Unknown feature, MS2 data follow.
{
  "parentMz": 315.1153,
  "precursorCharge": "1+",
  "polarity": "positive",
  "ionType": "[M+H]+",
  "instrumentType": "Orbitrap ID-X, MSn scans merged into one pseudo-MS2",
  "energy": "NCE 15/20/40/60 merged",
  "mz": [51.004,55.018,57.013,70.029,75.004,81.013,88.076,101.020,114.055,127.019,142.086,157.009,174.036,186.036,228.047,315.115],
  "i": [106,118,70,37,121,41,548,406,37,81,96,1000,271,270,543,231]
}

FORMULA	C14H16F2N2O4
SMILES	O=C(NCCC(=O)N1CCOCC1)c1c(F)ccc(O)c1F
